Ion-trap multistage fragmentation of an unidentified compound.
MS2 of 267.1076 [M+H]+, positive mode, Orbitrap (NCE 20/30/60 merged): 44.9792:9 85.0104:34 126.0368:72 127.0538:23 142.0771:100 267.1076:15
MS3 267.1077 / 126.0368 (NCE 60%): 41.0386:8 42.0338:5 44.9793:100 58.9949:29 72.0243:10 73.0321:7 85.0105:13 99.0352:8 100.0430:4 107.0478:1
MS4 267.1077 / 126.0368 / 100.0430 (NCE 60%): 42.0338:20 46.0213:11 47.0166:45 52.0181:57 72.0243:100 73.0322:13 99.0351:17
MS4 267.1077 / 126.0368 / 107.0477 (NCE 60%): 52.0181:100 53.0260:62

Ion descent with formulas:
C12H16FN4S+, minus C6H8FN3 gives C6H8NS+
Formula: C12H15FN4S
Smiles: CCc1ncnc(NCc2sc(C)nc2C)c1F
